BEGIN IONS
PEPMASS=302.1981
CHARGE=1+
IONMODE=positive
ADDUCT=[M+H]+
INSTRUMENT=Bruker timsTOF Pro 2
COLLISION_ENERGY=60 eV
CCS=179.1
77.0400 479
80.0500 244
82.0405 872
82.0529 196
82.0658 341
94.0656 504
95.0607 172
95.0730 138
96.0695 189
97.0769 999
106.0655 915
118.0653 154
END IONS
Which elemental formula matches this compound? C16H23N5O. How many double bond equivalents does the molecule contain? 8. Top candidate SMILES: CN(CC(=O)Nc1ccccc1)Cc1cn(C(C)(C)C)nn1.
